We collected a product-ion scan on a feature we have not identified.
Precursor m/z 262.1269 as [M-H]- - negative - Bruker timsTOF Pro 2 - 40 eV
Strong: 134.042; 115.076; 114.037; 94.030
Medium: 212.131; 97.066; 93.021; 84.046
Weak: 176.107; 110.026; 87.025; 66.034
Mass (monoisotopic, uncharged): 263.1333. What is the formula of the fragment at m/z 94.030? C5H4NO-. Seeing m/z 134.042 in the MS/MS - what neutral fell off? C7H12O2. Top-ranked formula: C12H19F2NO3. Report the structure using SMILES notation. C1(F)(F)CC1(C)C(=O)NCC(CC(C)C)C(=O)O. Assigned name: 2-{[(2,2-difluoro-1-methylcyclopropyl)formamido]methyl}-4-methylpentanoic acid.
